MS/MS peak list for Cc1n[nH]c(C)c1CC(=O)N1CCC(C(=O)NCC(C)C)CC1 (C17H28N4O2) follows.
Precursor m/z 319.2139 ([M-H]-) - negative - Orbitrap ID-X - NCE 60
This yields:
115.076/100 41.998/72 [CNO-] 183.149/61 [C10H19N2O-] 181.134/26 [C10H17N2O-] 107.061/22 [C6H7N2-] 125.071/20 [C6H9N2O-]
